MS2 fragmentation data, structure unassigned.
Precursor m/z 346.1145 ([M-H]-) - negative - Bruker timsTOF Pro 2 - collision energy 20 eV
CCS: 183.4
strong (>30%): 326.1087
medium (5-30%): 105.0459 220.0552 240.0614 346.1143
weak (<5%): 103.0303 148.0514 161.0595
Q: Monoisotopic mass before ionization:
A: 347.1216
Q: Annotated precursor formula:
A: C16H17FN5OS-
Q: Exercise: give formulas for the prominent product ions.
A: 326.1087 C16H16N5OS-, 220.0552 C10H10N3OS-, 105.0459 C6H5N2-
Q: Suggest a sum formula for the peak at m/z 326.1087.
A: C16H16N5OS-
Q: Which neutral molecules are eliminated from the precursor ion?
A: FH (hydrogen fluoride) to 326.1087
Q: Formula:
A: C16H18FN5OS
Q: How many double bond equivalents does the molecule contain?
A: 10
Q: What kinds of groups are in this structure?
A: amide, tertiary amine, nitrile, pyrrolidine, thiazole
Q: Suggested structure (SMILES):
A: s1ccnc1CN1CC(F)CC1CNC(=O)c1cc(C#N)cn1C
